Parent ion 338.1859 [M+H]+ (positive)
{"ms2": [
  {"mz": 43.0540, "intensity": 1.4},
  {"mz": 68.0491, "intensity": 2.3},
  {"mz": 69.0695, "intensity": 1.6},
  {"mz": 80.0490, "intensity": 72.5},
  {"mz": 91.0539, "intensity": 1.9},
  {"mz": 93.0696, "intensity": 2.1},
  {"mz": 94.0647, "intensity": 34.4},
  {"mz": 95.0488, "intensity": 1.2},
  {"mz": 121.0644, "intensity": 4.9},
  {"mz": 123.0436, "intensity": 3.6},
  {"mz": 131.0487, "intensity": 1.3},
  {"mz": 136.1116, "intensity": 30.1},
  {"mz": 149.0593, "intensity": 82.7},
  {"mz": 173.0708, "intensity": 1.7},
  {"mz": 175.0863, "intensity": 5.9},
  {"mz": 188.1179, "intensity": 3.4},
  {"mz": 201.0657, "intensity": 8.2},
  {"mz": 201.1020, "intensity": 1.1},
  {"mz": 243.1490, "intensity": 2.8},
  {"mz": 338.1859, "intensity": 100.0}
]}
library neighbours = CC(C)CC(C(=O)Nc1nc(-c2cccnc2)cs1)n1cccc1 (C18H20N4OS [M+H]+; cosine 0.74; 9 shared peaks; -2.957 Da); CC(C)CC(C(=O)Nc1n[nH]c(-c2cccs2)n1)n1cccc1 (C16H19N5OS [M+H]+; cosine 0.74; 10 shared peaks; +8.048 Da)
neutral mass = 337.1790
candidate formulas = C17H27ClF3N (+0.6 ppm), C20H23N3O2 (-1.2 ppm), C12H25ClFN7O (-2.0 ppm), C15H23F4N3O (+2.7 ppm); 15 CHNOPSFCl formulas within 5 ppm
formula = C20H23N3O2
precursor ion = C20H24N3O2+
groups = amide; benzene ring; pyridine
smiles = c12ccc(NC(=O)C(CC(C)C)n3cccc3)cc1[nH]c(=O)cc2C
instrument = Orbitrap ID-X
collision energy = stepped or merged NCE 20/30/45/60
